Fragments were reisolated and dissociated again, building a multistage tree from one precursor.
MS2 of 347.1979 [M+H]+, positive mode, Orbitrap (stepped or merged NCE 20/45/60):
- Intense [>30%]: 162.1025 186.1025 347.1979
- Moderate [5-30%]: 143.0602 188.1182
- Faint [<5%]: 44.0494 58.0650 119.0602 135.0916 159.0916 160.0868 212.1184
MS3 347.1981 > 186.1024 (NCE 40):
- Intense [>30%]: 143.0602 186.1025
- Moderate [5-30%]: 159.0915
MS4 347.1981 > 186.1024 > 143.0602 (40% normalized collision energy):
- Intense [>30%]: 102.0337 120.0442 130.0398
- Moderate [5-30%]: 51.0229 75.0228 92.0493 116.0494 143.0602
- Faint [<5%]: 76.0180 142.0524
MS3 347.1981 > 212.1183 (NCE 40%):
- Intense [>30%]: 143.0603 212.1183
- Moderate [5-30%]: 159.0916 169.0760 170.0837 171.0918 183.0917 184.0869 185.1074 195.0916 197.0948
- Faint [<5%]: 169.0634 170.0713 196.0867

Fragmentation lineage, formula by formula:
C20H23N6+ -(C9H11N3)-> C11H12N3+ -(C2H5N)-> C9H7N2+
C20H23N6+ -(C7H9N3)-> C13H14N3+
Q: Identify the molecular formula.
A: C20H22N6
Q: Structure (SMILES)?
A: Cc1nc2ccccc2nc1N1CCN(c2ccc(C3CC3)nn2)CC1
